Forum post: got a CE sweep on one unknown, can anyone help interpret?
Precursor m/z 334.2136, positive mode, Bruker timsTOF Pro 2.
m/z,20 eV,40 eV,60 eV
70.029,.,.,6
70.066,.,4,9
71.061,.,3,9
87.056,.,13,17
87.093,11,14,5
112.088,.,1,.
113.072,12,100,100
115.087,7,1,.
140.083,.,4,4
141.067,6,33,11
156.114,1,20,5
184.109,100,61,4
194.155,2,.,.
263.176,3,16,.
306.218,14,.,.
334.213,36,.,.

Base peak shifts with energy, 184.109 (C8H14N3O2+) first, then 113.072 (C5H9N2O+) at the top of the ramp.
Adduct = [M+H]+
Fragments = 306.218 C17H28N3O2+; 263.176 C15H23N2O2+; 184.109 C8H14N3O2+; 156.114 C7H14N3O+; 141.067 C6H9N2O2+; 113.072 C5H9N2O+; 87.093 C4H11N2+; 87.056 C3H7N2O+
Formula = C18H27N3O3
Smiles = CC1C(=O)NCCN1C(=O)NCCOc1cccc(C(C)(C)C)c1
